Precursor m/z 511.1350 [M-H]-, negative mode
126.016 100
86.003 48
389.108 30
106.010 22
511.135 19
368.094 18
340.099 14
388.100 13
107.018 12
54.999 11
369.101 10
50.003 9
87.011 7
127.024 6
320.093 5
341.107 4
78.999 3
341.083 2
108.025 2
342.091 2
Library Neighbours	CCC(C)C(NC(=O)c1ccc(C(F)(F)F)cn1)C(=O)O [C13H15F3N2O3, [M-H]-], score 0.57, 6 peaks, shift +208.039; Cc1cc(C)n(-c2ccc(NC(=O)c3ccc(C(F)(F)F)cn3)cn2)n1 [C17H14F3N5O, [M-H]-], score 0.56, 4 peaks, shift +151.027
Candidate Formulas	C17H31Cl2N8O2PS (+3.4 ppm), C24H22F2N6O3S (-3.8 ppm), C13H27F3N8O6S2 (-4.7 ppm); 261 CHNOPSFCl formulas within 5 ppm
Formula	C24H22F2N6O3S
Fragments	126.016 C6H2F2N-, 106.010 C6HFN-, 86.003 C6N-
Groups	ketone, aniline nitrogen, sulfonamide, benzene ring, pyridine, pyrimidine, aryl fluoride
Smiles	CCN(C)S(=O)(=O)Nc1ccc(F)c(C(=O)c2c[nH]c3ncc(-c4cnc(C5CC5)nc4)cc23)c1F
Instrument	Orbitrap ID-X, MSn scans merged into one pseudo-MS2
Collision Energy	stepped or merged NCE 20/40/45/60
